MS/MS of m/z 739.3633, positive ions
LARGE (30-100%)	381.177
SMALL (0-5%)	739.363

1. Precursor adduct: [2M+Na]+
2. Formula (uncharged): C18H25F3N2O2
3. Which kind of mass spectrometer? Bruker timsTOF Pro 2
4. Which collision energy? 20 eV
5. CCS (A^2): 256.0
